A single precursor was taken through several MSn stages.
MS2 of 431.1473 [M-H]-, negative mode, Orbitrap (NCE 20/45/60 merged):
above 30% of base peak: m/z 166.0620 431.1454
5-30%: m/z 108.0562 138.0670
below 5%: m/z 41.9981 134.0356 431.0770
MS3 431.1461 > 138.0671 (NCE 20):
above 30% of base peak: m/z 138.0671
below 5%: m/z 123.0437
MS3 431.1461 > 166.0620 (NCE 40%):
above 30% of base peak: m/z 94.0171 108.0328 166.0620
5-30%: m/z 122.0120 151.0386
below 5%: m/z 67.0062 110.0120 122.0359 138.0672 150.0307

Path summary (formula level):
C22H19N6O4- -(C16H11N3O3)-> C6H8N3O-
C22H19N6O4- -(C15H11N3O2)-> C7H8N3O2-
1. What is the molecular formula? C22H20N6O4
2. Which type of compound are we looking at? Organooxygen compounds / Ethers
3. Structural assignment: Cc1cnc(NC(=O)c2cc(Oc3cnc(C(=O)N(C)C)nc3)c3cc(C)oc3c2)cn1
